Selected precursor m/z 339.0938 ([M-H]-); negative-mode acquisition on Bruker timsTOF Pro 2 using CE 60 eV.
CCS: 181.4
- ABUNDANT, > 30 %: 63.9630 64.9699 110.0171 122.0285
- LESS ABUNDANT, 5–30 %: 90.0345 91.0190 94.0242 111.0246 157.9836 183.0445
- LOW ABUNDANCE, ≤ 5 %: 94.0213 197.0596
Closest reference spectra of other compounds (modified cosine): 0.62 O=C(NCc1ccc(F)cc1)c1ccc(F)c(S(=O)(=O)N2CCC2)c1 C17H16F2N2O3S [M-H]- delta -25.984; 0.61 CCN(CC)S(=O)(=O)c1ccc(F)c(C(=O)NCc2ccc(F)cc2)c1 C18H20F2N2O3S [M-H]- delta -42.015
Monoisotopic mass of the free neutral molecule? 340.1005
Possible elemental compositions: C14H17FN4O3S (+1.6 ppm), C8H17ClF4N6O2 (-7.9 ppm), C10H19F3O9 (+8.7 ppm), C9H21ClF3N4O2P (-9.4 ppm); 92 CHNOPSFCl formulas within 10 ppm
Formula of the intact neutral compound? C14H17FN4O3S
List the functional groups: amide, sulfonamide, benzene ring, pyrazole, aryl fluoride
Annotated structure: CC(C)NS(=O)(=O)c1ccc(F)c(C(=O)Nc2cnn(C)c2)c1
